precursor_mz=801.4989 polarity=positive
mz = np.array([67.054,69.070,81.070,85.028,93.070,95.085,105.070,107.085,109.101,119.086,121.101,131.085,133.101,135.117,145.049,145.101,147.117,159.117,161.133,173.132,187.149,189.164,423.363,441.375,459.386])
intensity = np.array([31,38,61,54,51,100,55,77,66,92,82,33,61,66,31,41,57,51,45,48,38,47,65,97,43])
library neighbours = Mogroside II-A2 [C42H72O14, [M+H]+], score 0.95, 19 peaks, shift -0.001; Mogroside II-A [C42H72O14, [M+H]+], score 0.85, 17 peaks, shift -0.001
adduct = [M+H]+
formula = C42H72O14
fragments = 441.375 C30H49O2+; 423.363 C30H47O+; 135.117 C10H15+; 121.101 C9H13+; 119.086 C9H11+; 109.101 C8H13+; 107.085 C8H11+; 95.085 C7H11+
class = Steroids and steroid derivatives / Steroidal glycosides
np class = Terpenoids > Triterpenoids > Cucurbitane triterpenoids
name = Mogroside IIe
smiles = CC(CCC(OC1OC(CO)C(O)C(O)C1O)C(C)(C)O)C1CCC2(C)C3CC=C4C(CCC(OC5OC(CO)C(O)C(O)C5O)C4(C)C)C3(C)C(O)CC12C
main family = Cucurbitaceae
instrument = Orbitrap ID-X
collision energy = merged NCE 15/20/60
